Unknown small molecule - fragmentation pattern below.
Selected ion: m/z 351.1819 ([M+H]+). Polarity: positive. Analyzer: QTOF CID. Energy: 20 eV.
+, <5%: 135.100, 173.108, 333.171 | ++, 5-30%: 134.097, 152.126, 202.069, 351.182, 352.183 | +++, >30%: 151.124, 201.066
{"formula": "C20H22N4O2", "smiles": "CC(C)C(NC(=O)CCc1nc2ccccc2c(=O)[nH]1)c1ccccn1"}
